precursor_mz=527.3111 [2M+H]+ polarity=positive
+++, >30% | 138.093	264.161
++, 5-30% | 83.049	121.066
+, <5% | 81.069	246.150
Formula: C15H21NO3
Fragments: 264.161 C15H22NO3+; 138.093 C8H12NO+; 121.066 C8H9O+; 83.049 C5H7O+; 81.069 C6H9+
Smiles: O=C(CC1CCOCC1)NCCc1cccc(O)c1
Instrument: Bruker timsTOF Pro 2
Collision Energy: 40 eV
Ccs: 223.8
